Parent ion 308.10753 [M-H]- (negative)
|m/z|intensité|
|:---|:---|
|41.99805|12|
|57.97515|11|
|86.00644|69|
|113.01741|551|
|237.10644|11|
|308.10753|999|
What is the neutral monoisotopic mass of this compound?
309.1147
Identify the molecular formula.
C14H19N3O3S
Give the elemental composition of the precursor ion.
C14H18N3O3S-
For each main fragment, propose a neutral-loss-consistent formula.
113.01741 C4H5N2S-, 86.00644 C3H4NS-
Identify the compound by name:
rac-N-[(1R,5R,6S)-3-(hydroxymethyl)bicyclo[3.2.0]heptan-6-yl]-N'-(2-methyl-1,3-thiazol-5-yl)ethanediamide
Best-matching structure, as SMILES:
Cc1ncc(NC(=O)C(=O)NC2CC3CC(CO)CC32)s1
MS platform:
Orbitrap ID-X
CE:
NCE 20/30/60 merged
